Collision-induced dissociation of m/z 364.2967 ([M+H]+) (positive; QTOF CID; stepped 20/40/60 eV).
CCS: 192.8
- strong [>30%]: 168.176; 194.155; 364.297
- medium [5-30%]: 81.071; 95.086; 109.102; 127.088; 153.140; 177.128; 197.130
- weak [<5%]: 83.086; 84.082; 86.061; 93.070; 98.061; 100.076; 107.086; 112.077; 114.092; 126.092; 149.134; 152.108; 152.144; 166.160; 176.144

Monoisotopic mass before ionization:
363.2886
Neutral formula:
C21H37N3O2
Ion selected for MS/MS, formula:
C21H38N3O2+
Detected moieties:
amide, urea, piperidine
SMILES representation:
CC(C)C(=O)N1CCC(NC(=O)N2CCCC3(CCCCC3)CC2)CC1
